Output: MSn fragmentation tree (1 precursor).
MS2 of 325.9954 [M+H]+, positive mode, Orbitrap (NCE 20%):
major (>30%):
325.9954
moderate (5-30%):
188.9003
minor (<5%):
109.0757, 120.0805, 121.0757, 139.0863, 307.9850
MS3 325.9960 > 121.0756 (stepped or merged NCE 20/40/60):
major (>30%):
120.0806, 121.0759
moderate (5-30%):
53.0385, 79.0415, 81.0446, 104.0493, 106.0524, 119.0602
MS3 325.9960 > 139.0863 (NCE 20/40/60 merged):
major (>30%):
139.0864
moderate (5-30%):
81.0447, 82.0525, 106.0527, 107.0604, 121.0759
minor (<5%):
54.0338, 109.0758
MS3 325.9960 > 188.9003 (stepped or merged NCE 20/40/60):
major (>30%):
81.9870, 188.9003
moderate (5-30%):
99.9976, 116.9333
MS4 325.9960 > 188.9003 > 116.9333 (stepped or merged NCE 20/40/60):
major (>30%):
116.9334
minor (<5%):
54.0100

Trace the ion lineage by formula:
C12H13BrN3OS+ -(C5H4BrNOS)-> C7H9N2+
C12H13BrN3OS+ -(C7H11N3)-> C5H2BrOS+
Formula	C12H12BrN3OS
Smiles	O=C(c1cc(Br)cs1)N1CC(Cn2ccnc2)C1
